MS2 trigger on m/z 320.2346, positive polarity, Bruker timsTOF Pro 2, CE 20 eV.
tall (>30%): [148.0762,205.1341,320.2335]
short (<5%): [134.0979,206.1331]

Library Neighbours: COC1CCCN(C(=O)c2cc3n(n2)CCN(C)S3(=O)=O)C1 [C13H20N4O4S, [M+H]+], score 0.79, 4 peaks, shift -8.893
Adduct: [M+H]+
Neutral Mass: 319.2260
Formula: C18H29N3O2
Precursor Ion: C18H30N3O2+
Fragments: 205.1341 C12H17N2O+, 148.0762 C9H10NO+
Rdbe: 6
Smiles: CC1CN(CCN(C)C(=O)c2ccccc2N(C)C)CC(C)O1
